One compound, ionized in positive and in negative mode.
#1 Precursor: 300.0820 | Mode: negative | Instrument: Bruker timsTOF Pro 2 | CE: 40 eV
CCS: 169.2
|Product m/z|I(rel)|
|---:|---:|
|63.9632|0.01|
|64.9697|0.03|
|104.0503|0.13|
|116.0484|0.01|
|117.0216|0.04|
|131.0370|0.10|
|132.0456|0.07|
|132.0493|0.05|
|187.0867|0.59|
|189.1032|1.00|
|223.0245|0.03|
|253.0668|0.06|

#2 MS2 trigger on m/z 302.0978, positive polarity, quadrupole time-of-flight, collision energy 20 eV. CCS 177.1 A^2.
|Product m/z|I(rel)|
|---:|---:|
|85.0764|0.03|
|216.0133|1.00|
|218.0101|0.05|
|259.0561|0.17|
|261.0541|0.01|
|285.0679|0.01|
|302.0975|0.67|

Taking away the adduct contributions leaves 301.0893 from 300.0820 as [M-H]-; 301.0905 from 302.0978 as [M+H]+.
1. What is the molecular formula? C12H16FN3O3S
2. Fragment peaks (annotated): from the [M+H]+ precursor, 259.0561 C10H12FN2O3S+, 216.0133 C8H7FNO3S+
3. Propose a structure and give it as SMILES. CNS(=O)(=O)c1cc(C(=O)N2CCNCC2)ccc1F
